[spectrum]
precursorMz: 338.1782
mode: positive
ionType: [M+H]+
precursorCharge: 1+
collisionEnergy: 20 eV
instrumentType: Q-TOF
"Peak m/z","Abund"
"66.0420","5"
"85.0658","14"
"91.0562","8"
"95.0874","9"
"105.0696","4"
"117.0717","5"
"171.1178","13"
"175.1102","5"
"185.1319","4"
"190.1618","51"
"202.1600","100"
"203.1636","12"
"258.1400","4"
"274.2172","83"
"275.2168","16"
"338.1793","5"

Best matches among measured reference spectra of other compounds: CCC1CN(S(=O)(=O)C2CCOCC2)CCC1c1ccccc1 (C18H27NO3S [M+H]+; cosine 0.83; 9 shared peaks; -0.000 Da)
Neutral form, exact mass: 337.1712
Possible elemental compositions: C18H27NO3S (-0.7 ppm), C16H21F2N5O (-1.5 ppm), C14H26F2N3O2P (-6.4 ppm), C8H22F3N7O4 (+7.1 ppm), C17H30Cl2FN (-8.9 ppm); 33 CHNOPSFCl formulas within 10 ppm
From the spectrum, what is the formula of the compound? C18H27NO3S
Parent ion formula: C18H28NO3S+
Annotate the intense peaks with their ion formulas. 190.1618 C10H24NS+; 171.1178 C13H15+; 105.0696 C8H9+; 91.0562 C4H11S+; 85.0658 C5H9O+
What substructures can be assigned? sulfonamide; benzene ring
Output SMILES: O=S(=O)(NCC1CCC(c2ccccc2)CC1)C1CCOCC1
Chemical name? N-[(4-phenylcyclohexyl)methyl]oxane-4-sulfonamide
